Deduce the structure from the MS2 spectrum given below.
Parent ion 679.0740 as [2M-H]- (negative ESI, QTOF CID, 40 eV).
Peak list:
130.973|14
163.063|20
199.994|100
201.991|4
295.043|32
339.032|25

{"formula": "C13H13ClN4O3S", "groups": "carboxylic acid, amide, thiophene, aryl chloride", "smiles": "Cc1csc(C(=O)N2Cc3nnc(C)n3CC2C(=O)O)c1Cl"}
